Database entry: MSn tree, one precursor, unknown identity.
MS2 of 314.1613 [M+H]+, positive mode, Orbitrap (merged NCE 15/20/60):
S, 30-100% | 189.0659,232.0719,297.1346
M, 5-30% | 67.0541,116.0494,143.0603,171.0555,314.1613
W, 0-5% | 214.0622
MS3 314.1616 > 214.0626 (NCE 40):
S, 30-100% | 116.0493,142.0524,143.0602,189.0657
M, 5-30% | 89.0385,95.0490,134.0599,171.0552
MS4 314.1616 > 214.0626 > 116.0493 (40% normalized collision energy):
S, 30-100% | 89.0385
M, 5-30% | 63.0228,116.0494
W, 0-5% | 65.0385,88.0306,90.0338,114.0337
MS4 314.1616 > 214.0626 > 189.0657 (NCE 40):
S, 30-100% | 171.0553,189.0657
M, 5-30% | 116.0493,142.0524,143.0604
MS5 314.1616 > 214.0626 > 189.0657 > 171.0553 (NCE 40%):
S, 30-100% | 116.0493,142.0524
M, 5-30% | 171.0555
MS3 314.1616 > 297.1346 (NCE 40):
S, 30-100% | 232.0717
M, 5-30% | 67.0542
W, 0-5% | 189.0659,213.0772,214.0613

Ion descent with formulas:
C16H20N5O2+ -(C5H12N2)-> C11H8N3O2+
C16H20N5O2+ -(H3N)-> C16H17N4O2+
Q: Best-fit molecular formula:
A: C16H19N5O2
Q: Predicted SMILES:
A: NC(=O)c1cc(C(=O)NCC(N)C2CC2)nn1-c1ccccc1
